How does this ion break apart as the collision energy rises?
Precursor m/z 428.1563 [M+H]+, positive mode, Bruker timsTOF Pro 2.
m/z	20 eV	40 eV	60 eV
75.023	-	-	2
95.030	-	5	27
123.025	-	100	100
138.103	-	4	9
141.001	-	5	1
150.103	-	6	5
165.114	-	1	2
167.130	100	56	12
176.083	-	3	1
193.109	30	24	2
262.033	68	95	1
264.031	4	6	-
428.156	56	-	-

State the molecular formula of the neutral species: C21H22FN5O2S
2D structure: Cc1nc(C2CCCN(C(=O)c3sc(NC(=O)c4cccc(F)c4)cc3C)C2)n[nH]1
